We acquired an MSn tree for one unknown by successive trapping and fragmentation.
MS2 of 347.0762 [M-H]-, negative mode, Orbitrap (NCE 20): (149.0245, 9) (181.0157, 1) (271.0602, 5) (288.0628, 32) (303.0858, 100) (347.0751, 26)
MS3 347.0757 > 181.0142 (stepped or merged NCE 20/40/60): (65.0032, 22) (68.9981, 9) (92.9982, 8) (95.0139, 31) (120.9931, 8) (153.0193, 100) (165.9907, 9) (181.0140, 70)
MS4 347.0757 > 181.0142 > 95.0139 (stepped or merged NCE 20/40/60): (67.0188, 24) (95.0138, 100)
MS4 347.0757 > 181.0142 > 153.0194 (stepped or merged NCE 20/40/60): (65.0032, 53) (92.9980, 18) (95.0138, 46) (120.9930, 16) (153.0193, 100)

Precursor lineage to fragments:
C17H15O8- -(C9H10O3)-> C8H5O5- -(CO)-> C7H5O4-
formula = C17H16O8
smiles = COC(=O)c1cc(OC)cc(O)c1Oc1cc(C)cc(O)c1C(=O)O
